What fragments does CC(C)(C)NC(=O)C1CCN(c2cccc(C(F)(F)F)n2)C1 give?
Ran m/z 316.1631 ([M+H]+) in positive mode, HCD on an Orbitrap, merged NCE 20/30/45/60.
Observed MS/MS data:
30-100%: 215.079, 225.063, 243.074, 260.100, 316.163 | 5-30%: 57.070, 223.068, 241.078
